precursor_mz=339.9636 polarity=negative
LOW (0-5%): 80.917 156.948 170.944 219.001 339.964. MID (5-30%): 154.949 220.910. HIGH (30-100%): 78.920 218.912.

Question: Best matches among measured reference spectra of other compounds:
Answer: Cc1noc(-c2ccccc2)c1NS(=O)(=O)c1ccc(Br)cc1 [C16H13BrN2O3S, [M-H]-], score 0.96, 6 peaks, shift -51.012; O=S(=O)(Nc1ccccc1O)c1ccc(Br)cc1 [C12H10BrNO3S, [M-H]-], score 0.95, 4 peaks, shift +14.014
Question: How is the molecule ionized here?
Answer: [M-H]-
Question: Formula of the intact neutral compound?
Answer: C13H12BrNO3S
Question: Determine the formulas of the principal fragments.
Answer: 218.912 C6H4BrO2S-; 154.949 C6H4Br-; 78.920 Br-
Question: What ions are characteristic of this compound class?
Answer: 78.920 = bromide
Question: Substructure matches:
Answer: phenol; aniline nitrogen; sulfonamide; benzene ring; aryl bromide
Question: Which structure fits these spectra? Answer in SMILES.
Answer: Cc1ccc(NS(=O)(=O)c2ccc(Br)cc2)c(O)c1
Question: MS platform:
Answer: Bruker timsTOF Pro 2
Question: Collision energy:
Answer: stepped 20/40/60 eV
Question: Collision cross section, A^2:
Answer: 166.1
